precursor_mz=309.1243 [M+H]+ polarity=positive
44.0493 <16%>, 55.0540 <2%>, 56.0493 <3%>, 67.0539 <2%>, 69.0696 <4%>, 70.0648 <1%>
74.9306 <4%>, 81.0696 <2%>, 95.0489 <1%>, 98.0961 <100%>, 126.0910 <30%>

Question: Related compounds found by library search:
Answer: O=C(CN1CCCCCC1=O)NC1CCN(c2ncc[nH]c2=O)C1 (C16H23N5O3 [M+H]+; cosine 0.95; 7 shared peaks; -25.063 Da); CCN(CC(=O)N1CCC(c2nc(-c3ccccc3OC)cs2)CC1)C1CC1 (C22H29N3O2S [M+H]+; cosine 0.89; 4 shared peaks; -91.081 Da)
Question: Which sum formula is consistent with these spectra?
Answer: C15H17FN2O4
Question: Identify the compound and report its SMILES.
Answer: O=C(CN1CCCCCC1=O)Nc1ccc(F)c(C(=O)O)c1
Question: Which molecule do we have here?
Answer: 2-fluoro-5-[2-(2-oxoazepan-1-yl)acetamido]benzoic acid
Question: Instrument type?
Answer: Orbitrap ID-X
Question: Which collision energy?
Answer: NCE 60
